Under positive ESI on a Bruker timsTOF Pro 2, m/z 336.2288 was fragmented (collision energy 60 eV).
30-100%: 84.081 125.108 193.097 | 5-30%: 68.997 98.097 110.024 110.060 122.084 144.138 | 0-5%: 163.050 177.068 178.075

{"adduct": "[M+H]+", "neutral_mass": "335.2209", "candidate_formulas": "C18H29N3O3 (+1.9 ppm), C18H29F4N (-6.2 ppm), C13H27F2N7O (-8.9 ppm); 16 CHNOPSFCl formulas within 10 ppm", "formula": "C18H29N3O3", "fragments": "193.097 C10H13N2O2+; 178.075 C9H10N2O2+; 144.138 C8H18NO+; 125.108 C7H13N2+; 122.084 C7H10N2+; 110.060 C6H8NO+; 98.097 C6H12N+; 84.081 C5H10N+", "smiles": "O(CC)CC1CCCN(C(=O)c2c(C)nc(C(C)(C)C)[nH]c2=O)C1"}
